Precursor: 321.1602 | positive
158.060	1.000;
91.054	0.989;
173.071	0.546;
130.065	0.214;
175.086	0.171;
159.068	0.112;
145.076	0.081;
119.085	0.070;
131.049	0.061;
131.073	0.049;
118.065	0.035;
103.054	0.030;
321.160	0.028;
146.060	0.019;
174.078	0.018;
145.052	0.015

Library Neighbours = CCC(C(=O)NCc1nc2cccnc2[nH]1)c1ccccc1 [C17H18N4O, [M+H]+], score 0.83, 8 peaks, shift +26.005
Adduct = [M+H]+
Neutral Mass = 320.1525
Formula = C20H20N2O2
Fragments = 173.071 C10H9N2O+; 158.060 C10H8NO+; 91.054 C7H7+
Smiles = CCC(C(=O)NCc1ccc(-c2ccoc2)nc1)c1ccccc1
Instrument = Orbitrap ID-X
Collision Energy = NCE 60
